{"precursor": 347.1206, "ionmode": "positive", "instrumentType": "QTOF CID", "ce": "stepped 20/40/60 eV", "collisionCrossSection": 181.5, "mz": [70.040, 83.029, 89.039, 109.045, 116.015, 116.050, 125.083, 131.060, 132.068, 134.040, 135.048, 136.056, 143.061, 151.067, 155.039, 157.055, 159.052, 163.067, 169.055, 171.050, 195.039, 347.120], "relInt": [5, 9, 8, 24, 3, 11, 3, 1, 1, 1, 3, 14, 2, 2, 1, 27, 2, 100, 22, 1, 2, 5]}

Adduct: [M+H]+. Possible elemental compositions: C18H16F2N2O3 (+1.2 ppm), C14H15FN8S (+2.5 ppm), C18H19ClF4 (+6.3 ppm), C16H15F5N2O (+8.3 ppm), C17H18N2O6 (-9.1 ppm); 89 CHNOPSFCl formulas within 10 ppm. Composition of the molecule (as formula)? C14H15FN8S. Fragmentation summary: 169.055 C6H9N4S+; 157.055 C5H9N4S+; 116.015 C2H4N4S+; 109.045 C7H6F+; 89.039 C7H5+. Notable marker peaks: 109.045 = fluorobenzyl. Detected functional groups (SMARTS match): thioether, benzene ring, aryl fluoride. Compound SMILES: Cc1ccc(F)c(-n2nnnc2CSc2nnc(N)n2C2CC2)c1.
